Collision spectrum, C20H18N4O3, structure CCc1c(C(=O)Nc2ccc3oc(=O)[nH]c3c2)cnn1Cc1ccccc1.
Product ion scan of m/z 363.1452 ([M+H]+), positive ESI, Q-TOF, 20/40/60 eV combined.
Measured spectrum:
M/Z	91.055	123.056	187.124	213.103	363.145
Rel. Int.	100	5	4	24	36
ann	C7H7+	C6H7N2O+	C12H15N2+	C13H13N2O+	C20H19N4O3+
